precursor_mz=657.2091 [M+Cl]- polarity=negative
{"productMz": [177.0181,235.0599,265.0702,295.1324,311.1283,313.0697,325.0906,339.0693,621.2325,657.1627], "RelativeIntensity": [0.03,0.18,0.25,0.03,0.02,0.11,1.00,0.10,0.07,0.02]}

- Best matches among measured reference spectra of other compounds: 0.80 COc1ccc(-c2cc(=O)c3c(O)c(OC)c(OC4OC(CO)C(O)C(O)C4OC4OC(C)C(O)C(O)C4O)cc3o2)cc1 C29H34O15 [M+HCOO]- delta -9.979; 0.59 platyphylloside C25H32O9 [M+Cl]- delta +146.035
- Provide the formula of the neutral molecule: C34H38O11
- What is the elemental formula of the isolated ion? C34H38ClO11-
- Which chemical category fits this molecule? Linear diarylheptanoids
- Resolved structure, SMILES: O=C(CCc1ccc(O)cc1)CC(CCc1ccc(O)cc1)OC1OC(COC(=O)C=Cc2ccc(O)cc2)C(O)C(O)C1O
- Instrument: Orbitrap ID-X
- Energy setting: NCE 15
